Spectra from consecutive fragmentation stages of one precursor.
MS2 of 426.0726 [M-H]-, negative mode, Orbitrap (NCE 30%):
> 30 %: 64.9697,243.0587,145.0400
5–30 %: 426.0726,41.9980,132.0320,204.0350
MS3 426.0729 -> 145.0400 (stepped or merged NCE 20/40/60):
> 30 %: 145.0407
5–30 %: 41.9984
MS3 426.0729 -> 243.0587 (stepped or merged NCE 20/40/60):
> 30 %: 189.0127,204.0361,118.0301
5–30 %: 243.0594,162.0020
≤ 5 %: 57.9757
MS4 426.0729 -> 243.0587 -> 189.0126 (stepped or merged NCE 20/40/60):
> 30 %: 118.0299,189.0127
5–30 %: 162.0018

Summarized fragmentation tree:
C21H14F2N3O3S- -(C13H9F2NO2S)-> C8H5N2O-
FORMULA: C21H15F2N3O3S
SMILES: O=S(=O)(NCc1ccc(F)cc1)c1ccccc1-c1nc(-c2ccc(F)cc2)no1
NAME: 2-[3-(4-FLUOROPHENYL)-1,2,4-OXADIAZOL-5-YL]-N-[(4-FLUOROPHENYL)METHYL]BENZENE-1-SULFONAMIDE
